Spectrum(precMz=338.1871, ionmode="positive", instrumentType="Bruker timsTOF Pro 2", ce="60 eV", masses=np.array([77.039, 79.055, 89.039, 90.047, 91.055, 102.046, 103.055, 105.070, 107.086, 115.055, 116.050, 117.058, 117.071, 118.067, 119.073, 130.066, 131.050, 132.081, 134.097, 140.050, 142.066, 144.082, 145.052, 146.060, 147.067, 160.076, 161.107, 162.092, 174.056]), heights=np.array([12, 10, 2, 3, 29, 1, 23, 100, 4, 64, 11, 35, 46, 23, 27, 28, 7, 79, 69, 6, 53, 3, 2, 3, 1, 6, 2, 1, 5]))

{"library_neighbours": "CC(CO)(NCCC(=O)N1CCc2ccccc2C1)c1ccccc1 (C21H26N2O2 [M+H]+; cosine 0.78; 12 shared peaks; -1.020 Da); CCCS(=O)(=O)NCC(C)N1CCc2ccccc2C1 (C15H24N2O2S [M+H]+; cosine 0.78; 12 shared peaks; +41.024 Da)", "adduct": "[M+H]+", "candidate_formulas": "C20H23N3O2 (+2.4 ppm), C12H24F5N3O2 (+2.8 ppm), C12H28ClN7S (-5.1 ppm), C13H28N3O5P (+9.4 ppm), C10H27N9S2 (-9.7 ppm); 30 CHNOPSFCl formulas within 10 ppm", "formula": "C20H23N3O2", "smiles": "CNC(=O)c1cccc(CCNC(=O)N2CCc3ccccc3C2)c1"}
